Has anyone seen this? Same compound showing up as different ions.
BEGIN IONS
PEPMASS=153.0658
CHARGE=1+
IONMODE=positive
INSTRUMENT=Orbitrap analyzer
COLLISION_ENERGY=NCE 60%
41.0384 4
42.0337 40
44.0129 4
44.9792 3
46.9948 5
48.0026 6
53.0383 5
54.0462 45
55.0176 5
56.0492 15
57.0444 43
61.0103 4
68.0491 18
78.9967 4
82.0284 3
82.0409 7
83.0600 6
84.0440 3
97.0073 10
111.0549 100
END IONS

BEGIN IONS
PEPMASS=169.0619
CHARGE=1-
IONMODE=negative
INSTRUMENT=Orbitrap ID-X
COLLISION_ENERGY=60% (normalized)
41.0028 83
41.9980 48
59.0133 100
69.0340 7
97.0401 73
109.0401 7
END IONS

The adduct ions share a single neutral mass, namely 170.0691 from 153.0658 as [M+H-H2O]+, 170.0692 from 169.0619 as [M-H]-.
Formula	C7H10N2O3
Fragments	from the [M+H-H2O]+ precursor, 111.0549 C5H7N2O+; 68.0491 C4H6N+; 57.0444 C2H5N2+; 54.0462 C4H6+; 42.0337 C2H4N+
Smiles	CC1=NNC(=O)C1CCC(=O)O
